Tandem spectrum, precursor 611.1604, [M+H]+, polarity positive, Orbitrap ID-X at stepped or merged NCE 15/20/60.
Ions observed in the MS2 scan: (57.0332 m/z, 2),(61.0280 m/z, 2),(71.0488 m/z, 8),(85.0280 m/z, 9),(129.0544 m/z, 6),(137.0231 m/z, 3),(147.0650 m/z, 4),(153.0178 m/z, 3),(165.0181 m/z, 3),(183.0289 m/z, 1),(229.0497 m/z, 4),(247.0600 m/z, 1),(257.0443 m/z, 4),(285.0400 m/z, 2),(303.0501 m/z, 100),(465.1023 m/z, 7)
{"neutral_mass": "610.1534", "candidate_formulas": "C40H28ClFOS (-0.4 ppm), C27H30O16 (-0.4 ppm), C24H31FO17 (-2.3 ppm), C19H34F4O15S (-3.8 ppm), C25H37ClFN2O6PS2 (+4.6 ppm); 503 CHNOPSFCl formulas within 5 ppm", "formula": "C27H30O16", "neutral_losses": "C6H10O4 (an anhydro-deoxyhexose) to 465.1023", "class": "Flavonoid glycosides", "np_class": "Shikimates and Phenylpropanoids; Flavonoids; Flavonols", "groups": "phenol; alcohol; glycoside; benzene ring", "smiles": "CC1OC(OCC2OC(Oc3c(-c4ccc(O)c(O)c4)oc4cc(O)cc(O)c4c3=O)C(O)C(O)C2O)C(O)C(O)C1O"}
